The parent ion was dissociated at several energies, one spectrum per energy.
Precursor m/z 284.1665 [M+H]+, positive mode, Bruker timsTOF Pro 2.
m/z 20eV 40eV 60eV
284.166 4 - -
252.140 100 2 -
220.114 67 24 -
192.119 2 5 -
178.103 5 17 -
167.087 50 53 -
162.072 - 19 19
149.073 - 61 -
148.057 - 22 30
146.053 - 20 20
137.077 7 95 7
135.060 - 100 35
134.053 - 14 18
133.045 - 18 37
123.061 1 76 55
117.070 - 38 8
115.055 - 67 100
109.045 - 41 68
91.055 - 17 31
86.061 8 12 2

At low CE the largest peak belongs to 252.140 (C14H19FNO2+); by high CE, 115.055 (C9H7+) is largest.
Q: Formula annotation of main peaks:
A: 252.140 C14H19FNO2+; 220.114 C13H15FNO+; 178.103 C11H13FN+; 167.087 C10H12FO+; 162.072 C10H9FN+; 148.057 C9H7FN+; 146.053 C10H7F+; 137.077 C9H10F+
Q: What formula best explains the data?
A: C15H22FNO3
Q: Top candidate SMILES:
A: COC(CN1CCOC(c2ccc(F)c(C)c2)C1)OC
Q: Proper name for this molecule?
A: 4-(2,2-dimethoxyethyl)-2-(4-fluoro-3-methylphenyl)morpholine
